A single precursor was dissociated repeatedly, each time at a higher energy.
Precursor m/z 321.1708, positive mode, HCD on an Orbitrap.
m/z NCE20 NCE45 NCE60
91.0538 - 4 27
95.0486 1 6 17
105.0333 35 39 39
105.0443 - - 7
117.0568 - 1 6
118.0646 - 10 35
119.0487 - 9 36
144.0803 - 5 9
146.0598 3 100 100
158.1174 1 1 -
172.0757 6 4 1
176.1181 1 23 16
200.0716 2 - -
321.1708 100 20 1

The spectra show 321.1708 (C19H21N4O+) as the strongest signal at low energy, with 146.0598 (C9H8NO+) taking its place at high energy.
{"adduct": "[M+H]+", "fragments": "176.1181 C10H14N3+; 146.0598 C9H8NO+; 118.0646 C8H8N+; 91.0538 C7H7+", "formula": "C19H20N4O", "smiles": "CC(C)(C)c1cn2nc(C(=O)N3Cc4ccccc4C3)ccc2n1"}
